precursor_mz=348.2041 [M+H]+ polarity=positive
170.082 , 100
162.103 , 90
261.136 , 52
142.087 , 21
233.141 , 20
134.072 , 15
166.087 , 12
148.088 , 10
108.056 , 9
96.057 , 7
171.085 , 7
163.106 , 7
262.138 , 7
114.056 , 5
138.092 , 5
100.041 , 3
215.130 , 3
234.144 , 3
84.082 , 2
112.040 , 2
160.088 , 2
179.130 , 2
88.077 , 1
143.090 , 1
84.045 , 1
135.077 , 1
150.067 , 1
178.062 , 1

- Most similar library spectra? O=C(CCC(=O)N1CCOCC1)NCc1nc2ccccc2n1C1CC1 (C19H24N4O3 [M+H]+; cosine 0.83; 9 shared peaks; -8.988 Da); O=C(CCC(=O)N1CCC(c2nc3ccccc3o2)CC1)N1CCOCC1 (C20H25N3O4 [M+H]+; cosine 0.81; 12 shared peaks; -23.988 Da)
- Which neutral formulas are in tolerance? C17H25N5O3 (+3.1 ppm), C12H26ClN9O (+5.6 ppm), C12H25F4N5O2 (+6.9 ppm), C14H27ClFN7 (-9.3 ppm); 24 CHNOPSFCl formulas within 10 ppm
- Predicted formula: C17H25N5O3
- Fragment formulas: 261.136 C13H17N4O2+, 233.141 C12H17N4O+, 170.082 C8H12NO3+, 166.087 C9H12NO2+, 162.103 C9H12N3+, 148.088 C8H10N3+, 142.087 C7H12NO2+, 134.072 C7H8N3+
- Functional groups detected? amide, piperidine, morpholine
- Which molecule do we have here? 1-(morpholin-4-yl)-4-{4-[(pyridazin-3-yl)amino]piperidin-1-yl}butane-1,4-dione
- Structural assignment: n1ncccc1NC1CCN(C(=O)CCC(=O)N2CCOCC2)CC1
- Instrument: Bruker timsTOF Pro 2
- Collision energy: 40 eV
- Collision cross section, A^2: 178.5
